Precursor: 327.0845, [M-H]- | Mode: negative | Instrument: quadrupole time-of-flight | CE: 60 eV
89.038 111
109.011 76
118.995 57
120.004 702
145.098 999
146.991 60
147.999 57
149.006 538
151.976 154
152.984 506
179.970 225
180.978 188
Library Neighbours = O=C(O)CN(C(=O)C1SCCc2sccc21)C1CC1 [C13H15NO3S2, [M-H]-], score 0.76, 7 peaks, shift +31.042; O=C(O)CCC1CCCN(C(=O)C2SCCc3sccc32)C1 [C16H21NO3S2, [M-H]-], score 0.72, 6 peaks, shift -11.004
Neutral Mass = 328.0915
Candidate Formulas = C14H20N2O3S2 (+0.7 ppm), C13H22ClFO4S (+2.0 ppm), C17H16F4S (+2.7 ppm), C8H21N6O2PS2 (+3.9 ppm), C13H15F2N4O2P (+5.2 ppm); 75 CHNOPSFCl formulas within 10 ppm
Formula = C14H20N2O3S2
Fragments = 180.978 C8H5OS2-, 179.970 C8H4OS2-, 152.984 C7H5S2-, 151.976 C7H4S2-, 149.006 C8H5OS-, 145.098 C6H13N2O2-, 120.004 C7H4S-, 109.011 C6H5S-
Smiles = CN(C)CCN(CC(=O)O)C(=O)C1SCCc2sccc21
